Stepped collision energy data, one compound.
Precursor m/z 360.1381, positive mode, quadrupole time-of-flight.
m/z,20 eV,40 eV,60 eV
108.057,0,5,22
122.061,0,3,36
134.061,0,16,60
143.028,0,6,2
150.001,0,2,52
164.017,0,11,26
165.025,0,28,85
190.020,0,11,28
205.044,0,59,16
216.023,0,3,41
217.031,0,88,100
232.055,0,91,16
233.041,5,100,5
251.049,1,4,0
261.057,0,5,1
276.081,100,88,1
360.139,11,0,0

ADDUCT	[M+H]+
FRAGMENTS	276.081 C13H14N3O2S+, 232.055 C11H10N3OS+, 216.023 C10H6N3OS+, 205.044 C10H9N2OS+, 190.020 C9H6N2OS+, 165.025 C8H7NOS+, 164.017 C8H6NOS+, 134.061 C8H8NO+
FORMULA	C18H21N3O3S
SMILES	COc1ccc(Nc2nc(C(=O)N3CCOCC3C3CC3)cs2)cc1
